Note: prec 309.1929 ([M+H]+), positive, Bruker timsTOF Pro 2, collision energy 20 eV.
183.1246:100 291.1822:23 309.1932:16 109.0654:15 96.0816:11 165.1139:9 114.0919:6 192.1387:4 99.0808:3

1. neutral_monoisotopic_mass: 308.1848
2. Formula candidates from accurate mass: C15H24N4O3 (+2.5 ppm), C15H32O2S2 (+4.1 ppm), C12H28N4O3S (-8.4 ppm); 14 CHNOPSFCl formulas within 10 ppm
3. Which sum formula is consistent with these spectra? C15H24N4O3
4. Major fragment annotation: 291.1822 C15H23N4O2+, 183.1246 C8H15N4O+, 165.1139 C8H13N4+, 109.0654 C7H9O+, 96.0816 C6H10N+
5. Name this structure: 1-(1-hydroxycyclohexanecarbonyl)-3-[(1H-1,2,3-triazol-1-yl)methyl]piperidin-3-ol
6. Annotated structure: O=C(N1CCCC(O)(Cn2ccnn2)C1)C1(O)CCCCC1
